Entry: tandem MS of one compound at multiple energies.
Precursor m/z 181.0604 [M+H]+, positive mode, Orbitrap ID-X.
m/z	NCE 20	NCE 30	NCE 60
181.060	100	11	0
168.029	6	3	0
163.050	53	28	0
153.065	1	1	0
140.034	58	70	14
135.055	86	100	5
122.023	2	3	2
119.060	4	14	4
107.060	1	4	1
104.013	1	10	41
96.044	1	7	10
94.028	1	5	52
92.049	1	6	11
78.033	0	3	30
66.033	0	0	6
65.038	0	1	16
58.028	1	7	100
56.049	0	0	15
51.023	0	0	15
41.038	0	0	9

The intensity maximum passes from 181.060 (C8H9N2O3+) at low energy to 58.028 (C2H4NO+) at high energy.
1. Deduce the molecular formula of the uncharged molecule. C8H8N2O3
2. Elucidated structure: CNC(=O)c1cccc(C(=O)O)n1
